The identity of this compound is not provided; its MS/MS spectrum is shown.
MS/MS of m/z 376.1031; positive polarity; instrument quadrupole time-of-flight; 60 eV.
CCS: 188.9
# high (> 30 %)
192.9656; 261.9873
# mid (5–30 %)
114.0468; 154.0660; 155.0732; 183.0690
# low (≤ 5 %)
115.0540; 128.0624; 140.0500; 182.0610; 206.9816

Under [M+H]+, neutral M equals 376.1031 - 1.0073 = 375.0958 Da.
Elemental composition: C18H22BrN3O, +3.2 ppm, RDBE 9.
Interpretation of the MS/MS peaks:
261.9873 C12H9BrNO+, loss of C6H14N2
183.0690 C12H9NO+, loss of C6H14BrN2
182.0610 C12H8NO+, loss of C6H15BrN2
155.0732 C11H9N+, loss of C7H14BrN2O
154.0660 C11H8N+, loss of C7H15BrN2O
Each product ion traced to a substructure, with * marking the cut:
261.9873 *C(=O)c1ccc(-c2cccc(Br)c2)n1C
183.0690 *C(=O)c1ccc(-c2cccc(*)c2)n1C
182.0610 *C(=O)c1ccc(-c2cccc(*)c2)n1C
155.0732 *c1cccc(-c2ccc(*)n2C)c1
Confirmed: CNCC1CCN(C(=O)c2ccc(-c3cccc(Br)c3)n2C)C1 (C18H22BrN3O).
